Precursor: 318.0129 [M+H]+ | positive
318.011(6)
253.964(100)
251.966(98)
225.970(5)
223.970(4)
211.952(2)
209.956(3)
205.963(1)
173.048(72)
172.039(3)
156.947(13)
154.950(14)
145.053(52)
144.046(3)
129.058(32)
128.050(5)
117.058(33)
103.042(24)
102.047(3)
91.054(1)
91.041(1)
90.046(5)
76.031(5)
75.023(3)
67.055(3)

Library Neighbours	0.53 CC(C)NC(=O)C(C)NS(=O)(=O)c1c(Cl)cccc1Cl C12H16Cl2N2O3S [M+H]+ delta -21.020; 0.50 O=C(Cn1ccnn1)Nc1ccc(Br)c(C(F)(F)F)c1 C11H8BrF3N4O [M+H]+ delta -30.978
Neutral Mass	317.0051
Formula	C15H12BrNO2
Class	Organoheterocyclic compounds > Pyrrolidines
Groups	imide, benzene ring, aryl bromide
Smiles	O=C1C2C3C=CC(C3)C2C(=O)N1c1ccc(Br)cc1
Instrument	Bruker timsTOF Pro 2
Collision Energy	20/40/60 eV combined
Ccs	160.5
